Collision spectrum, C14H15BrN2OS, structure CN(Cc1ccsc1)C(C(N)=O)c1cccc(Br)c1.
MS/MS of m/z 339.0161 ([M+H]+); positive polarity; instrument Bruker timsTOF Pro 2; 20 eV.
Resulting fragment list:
INTENSE (above 30% of base peak): 97.0115, 339.0172. MODERATE (5-30%): 197.9917, 240.9981, 293.9953. FAINT (below 5%): 183.9760.
